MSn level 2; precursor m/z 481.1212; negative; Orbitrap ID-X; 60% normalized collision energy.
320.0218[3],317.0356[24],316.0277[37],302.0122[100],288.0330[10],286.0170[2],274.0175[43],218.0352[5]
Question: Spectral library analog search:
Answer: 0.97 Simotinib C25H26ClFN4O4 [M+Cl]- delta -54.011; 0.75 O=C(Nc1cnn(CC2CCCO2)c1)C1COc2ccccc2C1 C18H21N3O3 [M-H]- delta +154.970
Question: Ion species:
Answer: [M+Cl]-
Question: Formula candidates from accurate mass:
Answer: C22H24ClFN4O3 (-0.7 ppm), C14H28ClFN6O5S (+0.8 ppm), C14H24FN10O2PS (-1.8 ppm), C17H26F4N2O5S (+4.4 ppm), C11H25F2N10O3PS (-4.4 ppm); 127 CHNOPSFCl formulas within 5 ppm
Question: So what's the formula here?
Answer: C22H24ClFN4O3
Question: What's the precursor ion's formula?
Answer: C22H24Cl2FN4O3-
Question: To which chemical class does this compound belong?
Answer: Organoheterocyclic compounds > Diazanaphthalenes > Benzodiazines
Question: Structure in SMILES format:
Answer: COc1cc2ncnc(Nc3ccc(F)c(Cl)c3)c2cc1OCCCN1CCOCC1
Question: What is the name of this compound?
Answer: Gefitinib
